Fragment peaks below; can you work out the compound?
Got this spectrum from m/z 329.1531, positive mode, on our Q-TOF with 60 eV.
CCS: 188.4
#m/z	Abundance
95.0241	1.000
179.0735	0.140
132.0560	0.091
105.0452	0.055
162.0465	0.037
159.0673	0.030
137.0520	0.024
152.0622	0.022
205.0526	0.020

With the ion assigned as [M+H]+, the free molecule has mass 329.1531 - 1.0073 = 328.1458.
Accurate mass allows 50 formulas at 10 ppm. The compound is C16H17FN6O (+3.2 ppm, 11 rings plus double bonds).
Going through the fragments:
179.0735 C8H8FN4+, loss of C8H10N2O
162.0465 C8H5FN3+, loss of C8H13N3O
132.0560 C7H6N3+, loss of C9H12FN3O
105.0452 C6H5N2+, loss of C10H13FN4O
95.0241 C4H3N2O+, loss of C12H15FN4
Fragment-to-structure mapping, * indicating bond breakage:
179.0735 *Nc1ccc(F)c(-c2nc[nH]n2)c1
162.0465 *c1ccc(F)c(-c2nc[nH]n2)c1
95.0241 *C(=O)c1cnn(*)c1
Our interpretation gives N-[4-fluoro-3-(1H-1,2,4-triazol-3-yl)phenyl]-1-(2-methylpropyl)-1H-pyrazole-4-carboxamide (C16H17FN6O): CC(C)Cn1cc(C(=O)Nc2ccc(F)c(-c3nc[nH]n3)c2)cn1
